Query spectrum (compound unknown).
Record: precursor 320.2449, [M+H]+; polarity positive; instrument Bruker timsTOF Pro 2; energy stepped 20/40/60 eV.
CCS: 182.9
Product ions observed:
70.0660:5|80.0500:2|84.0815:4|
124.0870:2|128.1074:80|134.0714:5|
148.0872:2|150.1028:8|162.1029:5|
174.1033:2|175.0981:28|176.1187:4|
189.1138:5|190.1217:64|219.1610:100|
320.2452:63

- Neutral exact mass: 319.2372
- Looking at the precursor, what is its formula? C17H30N5O+
- Annotated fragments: 219.1610 C12H19N4+, 189.1138 C10H13N4+, 175.0981 C9H11N4+, 162.1029 C9H12N3+, 150.1028 C8H12N3+, 134.0714 C7H8N3+, 128.1074 C7H14NO+, 70.0660 C4H8N+
- formula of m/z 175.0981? C9H11N4+
- Product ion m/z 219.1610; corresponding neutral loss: C5H11NO
- From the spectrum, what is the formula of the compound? C17H29N5O
- Rings/DBs: 6
- Structural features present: tertiary amine; aniline nitrogen; piperazine; morpholine; pyrazole
- Elucidated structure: CC1COCCN1CCN1CCN(c2cc(C3CC3)n[nH]2)CC1
